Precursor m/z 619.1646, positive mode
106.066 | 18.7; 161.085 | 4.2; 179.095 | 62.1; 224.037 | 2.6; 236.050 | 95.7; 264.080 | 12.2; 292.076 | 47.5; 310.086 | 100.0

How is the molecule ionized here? [2M+H]+
Neutral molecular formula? C13H15N3O4S
Translate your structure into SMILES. CC(Cc1ccc(NS(=O)(=O)c2c[nH]cn2)cc1)C(=O)O
Title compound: 3-[4-(1H-imidazole-4-sulfonamido)phenyl]-2-methylpropanoic acid
Instrument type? Bruker timsTOF Pro 2
Which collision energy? 40 eV
CCS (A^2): 224.3
